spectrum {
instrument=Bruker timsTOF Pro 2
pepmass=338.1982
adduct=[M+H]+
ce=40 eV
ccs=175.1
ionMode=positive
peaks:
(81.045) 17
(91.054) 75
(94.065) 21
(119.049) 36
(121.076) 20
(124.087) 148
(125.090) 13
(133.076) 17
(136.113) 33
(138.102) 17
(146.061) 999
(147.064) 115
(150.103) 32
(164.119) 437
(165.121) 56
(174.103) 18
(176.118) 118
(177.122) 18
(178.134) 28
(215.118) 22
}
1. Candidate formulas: C11H25ClFN9 (+1.1 ppm), C16H24FN5O2 (-1.4 ppm), C19H23N5O (+2.0 ppm), C16H27N5OS (-8.0 ppm), C12H28N5O4P (+9.0 ppm); 23 CHNOPSFCl formulas within 10 ppm
2. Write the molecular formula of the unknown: C19H23N5O
3. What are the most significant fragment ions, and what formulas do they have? 176.118 C10H14N3+; 164.119 C9H14N3+; 150.103 C8H12N3+; 146.061 C9H8NO+; 136.113 C9H14N+; 124.087 C6H10N3+; 119.049 C8H7O+; 91.054 C7H7+
4. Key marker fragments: 91.054 = benzyl/tropylium
5. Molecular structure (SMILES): COc1ccc(CN2CCCC2c2ccc(N(C)C)nn2)cc1C#N
